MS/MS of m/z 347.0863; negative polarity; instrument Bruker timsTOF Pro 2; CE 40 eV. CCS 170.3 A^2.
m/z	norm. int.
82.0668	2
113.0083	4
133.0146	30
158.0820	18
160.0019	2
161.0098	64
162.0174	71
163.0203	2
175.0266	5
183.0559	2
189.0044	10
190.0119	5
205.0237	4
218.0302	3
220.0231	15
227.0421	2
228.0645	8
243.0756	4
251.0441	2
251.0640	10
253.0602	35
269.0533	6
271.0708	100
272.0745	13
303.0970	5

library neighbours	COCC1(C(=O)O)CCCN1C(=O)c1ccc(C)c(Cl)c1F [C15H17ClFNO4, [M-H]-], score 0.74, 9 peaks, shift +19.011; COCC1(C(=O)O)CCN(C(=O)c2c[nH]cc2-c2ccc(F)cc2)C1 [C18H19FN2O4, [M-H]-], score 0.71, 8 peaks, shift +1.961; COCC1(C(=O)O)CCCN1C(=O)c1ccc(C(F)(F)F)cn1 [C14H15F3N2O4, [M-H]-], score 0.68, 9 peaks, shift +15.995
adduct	[M-H]-
formula	C14H15F3N2O5
precursor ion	C14H14F3N2O5-
smiles	C(=O)(c1ccc(C(F)(F)F)[nH]c1=O)N1CCCC1(COC)C(=O)O
